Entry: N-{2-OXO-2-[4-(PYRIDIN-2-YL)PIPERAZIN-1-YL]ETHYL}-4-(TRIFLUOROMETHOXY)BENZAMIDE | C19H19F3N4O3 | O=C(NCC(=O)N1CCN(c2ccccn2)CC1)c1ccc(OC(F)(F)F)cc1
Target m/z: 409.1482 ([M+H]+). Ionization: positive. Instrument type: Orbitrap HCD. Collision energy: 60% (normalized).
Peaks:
70.0647 28 / 95.0600 25 / 119.0599 21 / 121.0755 889 / 147.0913 41 / 164.1179 128 / 189.0155 1000
